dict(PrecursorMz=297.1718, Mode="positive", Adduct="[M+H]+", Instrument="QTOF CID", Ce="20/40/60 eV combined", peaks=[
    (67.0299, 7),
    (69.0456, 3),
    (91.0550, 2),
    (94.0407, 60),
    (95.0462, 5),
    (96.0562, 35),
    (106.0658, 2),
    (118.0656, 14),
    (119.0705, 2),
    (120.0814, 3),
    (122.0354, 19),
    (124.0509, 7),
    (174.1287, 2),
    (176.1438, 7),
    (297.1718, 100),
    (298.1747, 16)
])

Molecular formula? C17H20N4O. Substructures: amide, benzene ring. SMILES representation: CC(C)(C)C1CN(C(=O)c2nccnc2N)c2ccccc21. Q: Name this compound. 3-(3-tert-butyl-2,3-dihydro-1H-indole-1-carbonyl)pyrazin-2-amine.
